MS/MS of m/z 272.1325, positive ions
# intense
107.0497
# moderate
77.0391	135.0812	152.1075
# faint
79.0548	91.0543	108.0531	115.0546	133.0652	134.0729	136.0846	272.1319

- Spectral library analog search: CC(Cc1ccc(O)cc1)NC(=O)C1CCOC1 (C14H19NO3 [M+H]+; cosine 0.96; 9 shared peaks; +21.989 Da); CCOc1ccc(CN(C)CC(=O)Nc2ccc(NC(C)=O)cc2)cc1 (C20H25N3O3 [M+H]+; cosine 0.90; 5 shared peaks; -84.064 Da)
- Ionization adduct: [M+H]+
- Formula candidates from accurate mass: C13H19ClFN3 (+0.3 ppm), C9H20F2N3O2P (-3.3 ppm), C13H21NO3S (+3.7 ppm), C9H21NO8 (-5.5 ppm); 16 CHNOPSFCl formulas within 10 ppm
- So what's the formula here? C13H21NO3S
- Annotated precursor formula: C13H22NO3S+
- Putative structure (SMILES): CCCCS(=O)(=O)NCCCc1ccc(O)cc1
- Instrument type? Bruker timsTOF Pro 2
- Collision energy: stepped 20/40/60 eV
